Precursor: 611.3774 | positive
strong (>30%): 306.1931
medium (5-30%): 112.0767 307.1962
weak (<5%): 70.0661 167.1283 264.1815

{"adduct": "[2M+H]+", "neutral_mass": "305.1852", "formula": "C15H23N5O2", "precursor_ion": "C30H47N10O4+", "smiles": "CCc1nnc2n1CC(NC(=O)C1CCCN1C(C)=O)CC2", "name": "(2S)-1-acetyl-N-{3-ethyl-5H,6H,7H,8H-[1,2,4]triazolo[4,3-a]pyridin-6-yl}pyrrolidine-2-carboxamide", "instrument": "Bruker timsTOF Pro 2", "collision_energy": "20/40/60 eV combined", "ccs": "245.0"}
